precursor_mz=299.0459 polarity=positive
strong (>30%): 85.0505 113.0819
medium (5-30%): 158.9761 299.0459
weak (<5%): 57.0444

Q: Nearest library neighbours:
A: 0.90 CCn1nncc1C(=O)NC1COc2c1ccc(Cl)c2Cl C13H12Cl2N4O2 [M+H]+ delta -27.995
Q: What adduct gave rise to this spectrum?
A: [M+H]+
Q: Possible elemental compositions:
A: C12H12Cl2N4O (-0.6 ppm), C7H9ClF2N6O3 (-2.2 ppm), C10H10N4O5S (+4.8 ppm); 34 CHNOPSFCl formulas within 5 ppm
Q: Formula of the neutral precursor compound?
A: C12H12Cl2N4O
Q: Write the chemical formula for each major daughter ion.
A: 158.9761 C7H5Cl2+; 113.0819 C4H9N4+; 85.0505 C2H5N4+
Q: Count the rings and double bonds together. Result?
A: 8
Q: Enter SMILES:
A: CCn1cnnc1NC(=O)Cc1ccc(Cl)c(Cl)c1
Q: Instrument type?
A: Orbitrap ID-X
Q: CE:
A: merged NCE 20/30/60
